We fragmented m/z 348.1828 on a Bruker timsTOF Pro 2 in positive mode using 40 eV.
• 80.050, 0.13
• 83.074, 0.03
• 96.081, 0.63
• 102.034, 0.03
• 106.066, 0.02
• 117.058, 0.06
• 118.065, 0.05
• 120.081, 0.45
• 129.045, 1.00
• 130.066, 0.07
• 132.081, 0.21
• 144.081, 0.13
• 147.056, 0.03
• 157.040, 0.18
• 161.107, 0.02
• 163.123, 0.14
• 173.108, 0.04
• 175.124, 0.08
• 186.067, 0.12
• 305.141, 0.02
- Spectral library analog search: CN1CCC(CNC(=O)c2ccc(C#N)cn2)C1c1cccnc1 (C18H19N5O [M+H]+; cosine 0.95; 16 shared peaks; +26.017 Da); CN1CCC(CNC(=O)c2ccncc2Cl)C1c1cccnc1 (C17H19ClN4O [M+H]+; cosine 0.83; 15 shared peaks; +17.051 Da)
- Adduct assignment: [M+H]+
- Formula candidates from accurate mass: C13H27F2NO7 (-0.1 ppm), C20H21N5O (+2.6 ppm), C12H25F4N5S (-3.3 ppm), C17H27F2NO2S (+7.1 ppm); 38 CHNOPSFCl formulas within 10 ppm
- Molecular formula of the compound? C20H21N5O
- Resolved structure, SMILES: CN1CCC(CNC(=O)c2cnc3ccccc3n2)C1c1cccnc1
